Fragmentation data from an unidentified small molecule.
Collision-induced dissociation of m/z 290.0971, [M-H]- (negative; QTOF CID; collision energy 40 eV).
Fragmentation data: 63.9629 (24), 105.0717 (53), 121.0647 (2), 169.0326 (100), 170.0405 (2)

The [M-H]- assignment implies a neutral mass of 290.0971 + 1.0073 = 291.1044 Da.
Candidates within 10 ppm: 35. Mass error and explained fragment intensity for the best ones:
C14H17N3O2S +0.8 ppm, 100%
C11H18FN3O3S -3.1 ppm, 100%
C12H22NO3PS -4.9 ppm, 100%
Tied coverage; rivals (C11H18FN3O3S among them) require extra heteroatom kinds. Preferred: C14H17N3O2S, +0.8 ppm, RDBE 8.
Major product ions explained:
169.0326 C8H9O2S-, loss of C6H7N3
105.0717 C8H9-, loss of C6H7N3O2S
63.9629 O2S-, loss of C14H16N3
Observed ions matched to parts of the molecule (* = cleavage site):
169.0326 *S(=O)(=O)c1ccc(C)c(C)c1
105.0717 *c1ccc(C)c(C)c1
Matched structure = 3-cyclopropyl-5-[(3,4-dimethylbenzenesulfonyl)methyl]-1H-1,2,4-triazole, C14H17N3O2S, Cc1ccc(S(=O)(=O)Cc2nc(C3CC3)n[nH]2)cc1C
